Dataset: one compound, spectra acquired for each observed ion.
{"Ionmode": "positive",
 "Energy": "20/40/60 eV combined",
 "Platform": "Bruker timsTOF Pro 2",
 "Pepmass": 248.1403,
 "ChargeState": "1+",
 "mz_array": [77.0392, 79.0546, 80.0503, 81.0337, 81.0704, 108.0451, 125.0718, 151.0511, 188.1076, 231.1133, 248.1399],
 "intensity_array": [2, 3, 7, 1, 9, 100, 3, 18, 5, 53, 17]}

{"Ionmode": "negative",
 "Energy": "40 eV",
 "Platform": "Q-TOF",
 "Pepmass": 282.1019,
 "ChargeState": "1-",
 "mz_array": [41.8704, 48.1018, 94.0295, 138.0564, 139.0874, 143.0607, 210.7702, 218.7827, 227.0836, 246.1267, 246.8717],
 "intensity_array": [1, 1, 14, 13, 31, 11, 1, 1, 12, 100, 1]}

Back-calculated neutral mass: 247.1330 from 248.1403 as [M+H]+; 247.1325 from 282.1019 as [M+Cl]-.
Which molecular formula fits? C13H17N3O2. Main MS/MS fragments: from the [M+H]+ precursor, 231.1133 C13H15N2O2+, 151.0511 C7H7N2O2+, 108.0451 C6H6NO+, 81.0704 C6H9+, 80.0503 C5H6N+. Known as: rac-(1R,2R,4S,5S)-4-amino-N-[(5-hydroxypyridin-3-yl)methyl]bicyclo[3.1.0]hexane-2-carboxamide. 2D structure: NC1CC(C(=O)NCc2cncc(O)c2)C2CC12.
